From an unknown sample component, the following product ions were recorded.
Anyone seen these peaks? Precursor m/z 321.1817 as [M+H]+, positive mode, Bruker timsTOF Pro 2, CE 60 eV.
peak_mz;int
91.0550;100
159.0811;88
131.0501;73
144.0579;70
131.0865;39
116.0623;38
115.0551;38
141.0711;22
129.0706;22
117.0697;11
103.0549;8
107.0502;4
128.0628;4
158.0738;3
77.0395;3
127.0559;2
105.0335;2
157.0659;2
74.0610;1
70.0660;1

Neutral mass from [M+H]+: 321.1817 - 1.0073 = 320.1744 Da.
formula_candidates=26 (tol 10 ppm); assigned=C17H24N2O4; error=+2.5 ppm; rdbe=7
Fragment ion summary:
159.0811 C11H11O+, loss of C6H14N2O3
144.0579 C10H8O+, loss of C7H17N2O3
141.0711 C11H9+, loss of C6H16N2O4
131.0865 C10H11+, loss of C7H14N2O4
131.0501 C9H7O+, loss of C8H18N2O3
129.0706 C10H9+, loss of C7H16N2O4
116.0623 C9H8+, loss of C8H17N2O4
115.0551 C9H7+, loss of C8H18N2O4
91.0550 C7H7+, loss of C10H18N2O4
Which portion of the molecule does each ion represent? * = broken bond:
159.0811 *C(C)c1oc2ccccc2c1C
131.0501 *c1oc2ccccc2c1C
Verdict: COCCC(CO)NC(=O)NC(C)c1oc2ccccc2c1C (formula C17H24N2O4).
